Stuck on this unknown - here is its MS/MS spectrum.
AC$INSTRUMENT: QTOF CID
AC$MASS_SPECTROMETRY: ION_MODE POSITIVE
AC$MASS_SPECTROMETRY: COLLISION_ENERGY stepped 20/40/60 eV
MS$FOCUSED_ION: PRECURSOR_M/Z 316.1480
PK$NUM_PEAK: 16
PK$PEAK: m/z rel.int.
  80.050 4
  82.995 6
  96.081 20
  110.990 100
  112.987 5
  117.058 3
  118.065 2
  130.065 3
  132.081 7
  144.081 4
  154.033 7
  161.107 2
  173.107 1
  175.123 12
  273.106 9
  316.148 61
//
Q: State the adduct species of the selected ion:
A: [M+H]+
Q: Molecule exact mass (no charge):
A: 315.1405
Q: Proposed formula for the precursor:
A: C17H22N3OS+
Q: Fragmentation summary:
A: 175.123 C11H15N2+; 110.990 C5H3OS+; 96.081 C6H10N+
Q: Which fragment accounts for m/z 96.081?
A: C6H10N+
Q: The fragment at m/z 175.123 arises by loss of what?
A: C6H7NOS
Q: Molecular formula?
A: C17H21N3OS
Q: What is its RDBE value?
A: 9
Q: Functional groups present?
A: amide; tertiary amine; pyridine; pyrrolidine; thiophene
Q: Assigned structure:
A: CN(CC1CCN(C)C1c1cccnc1)C(=O)c1ccsc1
